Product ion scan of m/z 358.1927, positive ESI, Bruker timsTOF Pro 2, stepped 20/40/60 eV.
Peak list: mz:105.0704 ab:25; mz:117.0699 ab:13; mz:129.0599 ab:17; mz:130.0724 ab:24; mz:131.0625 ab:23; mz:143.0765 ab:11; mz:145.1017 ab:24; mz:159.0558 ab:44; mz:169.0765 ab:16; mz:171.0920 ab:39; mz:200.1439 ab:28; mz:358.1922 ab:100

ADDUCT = [M+H]+
FORMULA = C23H23N3O
SMILES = Cc1ccccc1C1CC(N(C(=O)c2cnc3cccnc3c2)C2CC2)C1
NAME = N-cyclopropyl-N-[3-(2-methylphenyl)cyclobutyl]-1,5-naphthyridine-3-carboxamide
